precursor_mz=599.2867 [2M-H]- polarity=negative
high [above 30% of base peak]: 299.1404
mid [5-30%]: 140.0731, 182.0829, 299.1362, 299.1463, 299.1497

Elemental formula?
C17H20N2O3
Q: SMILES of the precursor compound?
Cc1ccc(-c2cc(CN3CCCC(C(=O)O)C3)on2)cc1
MS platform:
Bruker timsTOF Pro 2
CE:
20/40/60 eV combined
CCS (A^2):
240.9
